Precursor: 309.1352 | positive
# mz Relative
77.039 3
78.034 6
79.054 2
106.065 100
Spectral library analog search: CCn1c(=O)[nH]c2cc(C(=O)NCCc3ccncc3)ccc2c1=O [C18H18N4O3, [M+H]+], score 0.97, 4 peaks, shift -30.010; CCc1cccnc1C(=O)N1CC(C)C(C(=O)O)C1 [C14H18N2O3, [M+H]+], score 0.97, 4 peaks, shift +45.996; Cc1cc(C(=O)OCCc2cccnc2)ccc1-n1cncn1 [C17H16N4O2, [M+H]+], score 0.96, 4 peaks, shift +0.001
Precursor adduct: [M+H]+
Formula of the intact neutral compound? C17H16N4O2
Formula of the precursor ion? C17H17N4O2+
Major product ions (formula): 106.065 C7H8N+; 78.034 C5H4N+; 77.039 C6H5+
Which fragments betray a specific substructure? 77.039 = phenyl
Functional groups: ester, benzene ring, pyridine
Q: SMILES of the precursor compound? Cc1cc(-n2cncn2)ccc1C(=O)OCCc1cccnc1
Instrument: Bruker timsTOF Pro 2
Energy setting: 40 eV
Collision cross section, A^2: 177.3
